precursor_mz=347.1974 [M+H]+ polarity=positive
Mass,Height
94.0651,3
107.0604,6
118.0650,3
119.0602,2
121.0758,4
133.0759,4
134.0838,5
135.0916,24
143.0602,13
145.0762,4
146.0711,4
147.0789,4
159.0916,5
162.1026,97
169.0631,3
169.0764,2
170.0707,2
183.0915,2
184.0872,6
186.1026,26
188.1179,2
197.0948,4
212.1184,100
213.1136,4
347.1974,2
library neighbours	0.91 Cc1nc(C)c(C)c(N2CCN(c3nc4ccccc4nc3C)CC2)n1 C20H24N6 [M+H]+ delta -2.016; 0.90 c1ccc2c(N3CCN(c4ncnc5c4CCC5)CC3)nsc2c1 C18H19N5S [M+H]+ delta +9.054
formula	C20H22N6
precursor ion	C20H23N6+
fragments	212.1184 C13H14N3+; 186.1026 C11H12N3+; 184.0872 C11H10N3+; 162.1026 C9H12N3+; 143.0602 C9H7N2+
rdbe	13
smiles	Cc1nc2ccccc2nc1N1CCN(c2ncnc3c2CCC3)CC1
instrument	Orbitrap ID-X
collision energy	60% (normalized)
